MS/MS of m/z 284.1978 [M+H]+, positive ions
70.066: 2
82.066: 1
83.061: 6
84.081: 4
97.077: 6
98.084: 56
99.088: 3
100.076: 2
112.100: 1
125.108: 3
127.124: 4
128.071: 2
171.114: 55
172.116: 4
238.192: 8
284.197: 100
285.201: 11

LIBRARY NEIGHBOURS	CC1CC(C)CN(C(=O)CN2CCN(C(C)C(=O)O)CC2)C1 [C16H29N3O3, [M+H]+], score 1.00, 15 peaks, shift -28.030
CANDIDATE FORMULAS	C14H25N3O3 (+3.3 ppm), C12H27F2N3S (+4.1 ppm), C12H22FN7 (-5.5 ppm), C8H26N7O2P (+6.9 ppm), C9H23F2N7O (-9.5 ppm); 9 CHNOPSFCl formulas within 10 ppm
FORMULA	C14H25N3O3
PRECURSOR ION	C14H26N3O3+
NEUTRAL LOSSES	CH2O2 (formic acid (or H2O + CO)) to 238.192
DIAGNOSTIC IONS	84.081 = tetrahydropyridinium (piperidine type)
SMILES	CC(C(=O)O)N1CCN(CC(=O)N2CCCCC2)CC1
INSTRUMENT	Bruker timsTOF Pro 2
COLLISION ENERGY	20/40/60 eV combined
CCS	170.6
